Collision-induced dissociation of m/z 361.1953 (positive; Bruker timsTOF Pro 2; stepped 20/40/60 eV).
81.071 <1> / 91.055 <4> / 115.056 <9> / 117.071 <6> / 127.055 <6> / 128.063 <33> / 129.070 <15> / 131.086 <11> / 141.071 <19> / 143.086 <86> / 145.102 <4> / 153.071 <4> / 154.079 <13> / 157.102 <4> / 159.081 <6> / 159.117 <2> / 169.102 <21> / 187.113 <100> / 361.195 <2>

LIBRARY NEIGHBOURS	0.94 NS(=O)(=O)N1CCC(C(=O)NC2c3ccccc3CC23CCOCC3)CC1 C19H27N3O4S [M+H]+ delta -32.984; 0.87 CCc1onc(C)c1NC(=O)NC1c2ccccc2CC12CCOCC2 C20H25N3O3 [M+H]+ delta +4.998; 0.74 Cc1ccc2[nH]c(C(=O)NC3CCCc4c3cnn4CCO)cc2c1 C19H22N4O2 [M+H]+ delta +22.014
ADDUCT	[M+H]+
NEUTRAL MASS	360.1871
FORMULA	C20H28N2O2S
FRAGMENTS	187.113 C13H15O+, 169.102 C13H13+, 154.079 C12H10+, 143.086 C11H11+, 141.071 C11H9+, 131.086 C10H11+, 129.070 C10H9+, 128.063 C10H8+
SMILES	CCSC1(CNC(=O)NC2c3ccccc3CC23CCOCC3)CC1
